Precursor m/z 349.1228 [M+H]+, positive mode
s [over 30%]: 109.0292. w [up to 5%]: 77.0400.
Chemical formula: C17H20N2O4S
Write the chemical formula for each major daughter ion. 109.0292 C6H5O2+, 77.0400 C6H5+
Which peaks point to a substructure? 77.0400 = phenyl
Connectivity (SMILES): Cc1ccc(C(=O)N2CCCC(NS(=O)(=O)c3ccccc3)C2)o1
MS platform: Bruker timsTOF Pro 2
Which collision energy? 60 eV
